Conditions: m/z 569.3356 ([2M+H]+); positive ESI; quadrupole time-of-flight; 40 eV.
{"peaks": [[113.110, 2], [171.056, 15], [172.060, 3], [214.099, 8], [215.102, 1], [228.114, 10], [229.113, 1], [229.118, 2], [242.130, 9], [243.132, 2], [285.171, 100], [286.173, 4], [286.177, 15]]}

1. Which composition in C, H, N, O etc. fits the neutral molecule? C16H20N4O
2. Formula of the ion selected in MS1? C32H41N8O2+
3. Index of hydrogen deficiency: 9
4. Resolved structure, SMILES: CC1CN(C)CCN1C(=O)c1ccn(-c2ccccc2)n1
